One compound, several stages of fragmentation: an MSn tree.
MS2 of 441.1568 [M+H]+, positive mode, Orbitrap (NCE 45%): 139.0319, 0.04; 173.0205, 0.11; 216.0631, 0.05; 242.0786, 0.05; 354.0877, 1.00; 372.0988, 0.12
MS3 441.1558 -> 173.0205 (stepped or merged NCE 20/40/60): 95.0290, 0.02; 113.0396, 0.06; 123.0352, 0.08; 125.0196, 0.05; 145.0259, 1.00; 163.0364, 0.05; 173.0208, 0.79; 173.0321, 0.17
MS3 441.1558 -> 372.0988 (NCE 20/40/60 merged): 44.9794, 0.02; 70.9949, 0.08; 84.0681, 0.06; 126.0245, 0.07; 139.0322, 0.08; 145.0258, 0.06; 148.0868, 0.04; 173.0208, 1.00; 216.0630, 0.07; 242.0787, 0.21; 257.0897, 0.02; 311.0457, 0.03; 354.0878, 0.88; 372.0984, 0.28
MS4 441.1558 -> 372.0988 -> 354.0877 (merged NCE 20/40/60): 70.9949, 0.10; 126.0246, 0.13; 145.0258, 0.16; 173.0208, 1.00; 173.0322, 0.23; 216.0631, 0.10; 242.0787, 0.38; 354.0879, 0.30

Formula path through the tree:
C20H24F3N4O2S+ -(C12H20N4OS)-> C8H4F3O+
FORMULA: C20H23F3N4O2S
NAME: 4-[(2-{4-[3-(TRIFLUOROMETHYL)BENZOYL]PIPERAZIN-1-YL}-1,3-THIAZOL-4-YL)METHYL]MORPHOLINE
SMILES: O=C(c1cccc(C(F)(F)F)c1)N1CCN(c2nc(CN3CCOCC3)cs2)CC1
